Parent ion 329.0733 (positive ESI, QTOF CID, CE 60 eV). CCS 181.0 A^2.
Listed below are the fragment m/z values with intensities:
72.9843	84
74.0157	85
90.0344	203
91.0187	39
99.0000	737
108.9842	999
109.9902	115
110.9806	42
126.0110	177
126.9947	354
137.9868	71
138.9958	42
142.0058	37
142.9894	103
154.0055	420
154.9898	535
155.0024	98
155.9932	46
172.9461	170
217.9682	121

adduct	[M+H]+
formula	C14H17ClN2O3S
name	2-chloro-4-(3-cyclopropylpyrrolidine-1-carbonyl)benzene-1-sulfonamide
smiles	NS(=O)(=O)c1ccc(C(=O)N2CCC(C3CC3)C2)cc1Cl
